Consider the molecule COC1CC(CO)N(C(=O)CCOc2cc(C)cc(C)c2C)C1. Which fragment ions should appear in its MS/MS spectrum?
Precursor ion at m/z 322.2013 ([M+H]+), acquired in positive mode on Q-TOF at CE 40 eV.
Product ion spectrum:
  149.097=100 (C10H13O+)
  119.086=73 (C9H11+)
  186.113=65 (C9H16NO3+)
  132.102=64 (C6H14NO2+)
  82.066=57 (C5H8N+)
  114.092=52 (C6H12NO+)
  168.103=36 (C9H14NO2+)
  100.076=36 (C5H10NO+)
  137.097=23 (C9H13O+)
  126.056=23 (C6H8NO2+)
  191.107=15 (C12H15O2+)
  100.040=13 (C4H6NO2+)
